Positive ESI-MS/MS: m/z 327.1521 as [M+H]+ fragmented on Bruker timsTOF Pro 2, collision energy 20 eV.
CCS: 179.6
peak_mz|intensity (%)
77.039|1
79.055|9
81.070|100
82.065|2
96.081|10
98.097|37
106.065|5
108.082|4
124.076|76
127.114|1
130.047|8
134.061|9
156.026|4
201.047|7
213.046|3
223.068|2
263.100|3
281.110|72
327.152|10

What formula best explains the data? C16H20F2N2O3
Product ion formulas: 281.110 C14H15F2N2O2+; 201.047 C8H7F2N2O2+; 130.047 C6H6F2N+; 124.076 C7H10NO+; 98.097 C6H12N+; 96.081 C6H10N+; 81.070 C6H9+; 79.055 C6H7+
Molecular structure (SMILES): Fc1cc(F)cc(NC(=O)C(=O)NC2CC(OCC)C2(C)C)c1
